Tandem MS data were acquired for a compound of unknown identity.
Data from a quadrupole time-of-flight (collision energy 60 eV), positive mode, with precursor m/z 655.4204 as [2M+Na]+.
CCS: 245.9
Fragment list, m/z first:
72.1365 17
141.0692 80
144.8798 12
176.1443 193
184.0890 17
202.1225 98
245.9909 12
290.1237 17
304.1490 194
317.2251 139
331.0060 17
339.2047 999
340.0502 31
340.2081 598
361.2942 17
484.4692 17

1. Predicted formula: C19H28N2O2
2. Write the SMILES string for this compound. Cc1ccccc1CC1CCCN1C(=O)NC1CCC(O)CC1
